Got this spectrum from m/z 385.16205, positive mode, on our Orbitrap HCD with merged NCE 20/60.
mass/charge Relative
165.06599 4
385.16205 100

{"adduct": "[M+Na]+", "formula": "C20H26O6", "class": "Prenol lipids", "np_class": "Terpenoids / Diterpenoids / Kaurane and Phyllocladane diterpenoids", "smiles": "C=C1C(=O)C23C4OC5OC2(O)C(O)C2C(C)(C)CCC(O)C52C3CCC14", "name": "Ponicidin"}
